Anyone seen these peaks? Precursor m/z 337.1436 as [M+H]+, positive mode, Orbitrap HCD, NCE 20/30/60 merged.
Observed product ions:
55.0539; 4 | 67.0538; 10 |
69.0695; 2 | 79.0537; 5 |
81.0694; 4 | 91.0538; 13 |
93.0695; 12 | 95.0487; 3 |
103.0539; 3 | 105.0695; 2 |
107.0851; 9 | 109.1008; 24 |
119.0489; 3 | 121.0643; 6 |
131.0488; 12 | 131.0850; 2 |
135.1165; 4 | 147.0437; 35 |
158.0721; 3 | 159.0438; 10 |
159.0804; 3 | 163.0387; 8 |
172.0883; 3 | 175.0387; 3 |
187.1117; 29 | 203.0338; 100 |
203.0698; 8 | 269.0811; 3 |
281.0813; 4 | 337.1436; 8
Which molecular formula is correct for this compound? C21H20O4. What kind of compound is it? Phenylpropanoids and polyketides > Coumarins and derivatives. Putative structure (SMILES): C=C(C)C=CCC(C)=CCOc1c2ccoc2cc2oc(=O)ccc12. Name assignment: Anhydronotoptol.
